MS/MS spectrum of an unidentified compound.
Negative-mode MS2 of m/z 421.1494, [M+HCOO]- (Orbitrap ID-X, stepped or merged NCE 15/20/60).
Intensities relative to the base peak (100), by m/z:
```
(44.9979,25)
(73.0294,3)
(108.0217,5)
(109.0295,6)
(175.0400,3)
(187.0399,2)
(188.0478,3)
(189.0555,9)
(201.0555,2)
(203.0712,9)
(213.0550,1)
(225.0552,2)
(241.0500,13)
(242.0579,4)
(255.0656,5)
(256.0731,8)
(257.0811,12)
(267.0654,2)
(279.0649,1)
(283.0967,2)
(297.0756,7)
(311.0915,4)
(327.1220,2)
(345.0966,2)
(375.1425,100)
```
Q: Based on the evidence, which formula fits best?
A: C20H24O7
Q: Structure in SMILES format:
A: COc1cc(C2c3cc(O)c(OC)cc3CC(O)(CO)C2CO)ccc1O
Q: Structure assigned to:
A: Cycloolivil
Q: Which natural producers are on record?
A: Cerbera manghas, Olea capensis and 11 more
